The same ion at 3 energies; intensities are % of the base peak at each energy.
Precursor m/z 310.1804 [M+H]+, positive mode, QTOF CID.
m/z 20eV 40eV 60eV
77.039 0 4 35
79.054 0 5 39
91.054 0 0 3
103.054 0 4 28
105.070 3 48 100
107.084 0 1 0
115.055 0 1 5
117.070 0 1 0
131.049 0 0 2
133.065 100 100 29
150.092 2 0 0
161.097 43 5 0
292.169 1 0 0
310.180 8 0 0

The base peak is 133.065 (C9H9O+) when the collision energy is low and 105.070 (C8H9+) when it is high.
Fragments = 161.097 C11H13O+, 133.065 C9H9O+, 105.070 C8H9+, 103.054 C8H7+, 79.054 C6H7+, 77.039 C6H5+
Formula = C20H23NO2
Smiles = CCOc1cccc(C2CC2NC(=O)c2ccc(C)c(C)c2)c1
